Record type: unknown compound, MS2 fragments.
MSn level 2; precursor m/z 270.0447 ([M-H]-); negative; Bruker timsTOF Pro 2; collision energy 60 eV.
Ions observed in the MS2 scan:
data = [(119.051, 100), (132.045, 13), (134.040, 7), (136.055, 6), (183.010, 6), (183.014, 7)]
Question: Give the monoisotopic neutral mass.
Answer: 271.0514
Question: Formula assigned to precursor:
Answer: C11H12NO5S-
Question: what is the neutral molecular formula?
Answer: C11H13NO5S
Question: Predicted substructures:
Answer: carboxylic acid, sulfonamide, benzene ring
Question: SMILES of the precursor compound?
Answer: CN(CC(=O)O)S(=O)(=O)c1ccc2c(c1)CCO2
